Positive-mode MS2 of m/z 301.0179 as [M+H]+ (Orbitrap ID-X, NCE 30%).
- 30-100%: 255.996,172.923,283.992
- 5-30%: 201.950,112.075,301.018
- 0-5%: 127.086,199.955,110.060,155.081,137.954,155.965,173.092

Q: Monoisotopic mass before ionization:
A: 300.0110
Q: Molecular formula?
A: C11H13BrN2O3
Q: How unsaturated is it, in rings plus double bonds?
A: 6
Q: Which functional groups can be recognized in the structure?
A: amide, piperidine, furan, aryl bromide
Q: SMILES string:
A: o1c(Br)ccc1C(=O)N1CCC(C(N)=O)CC1
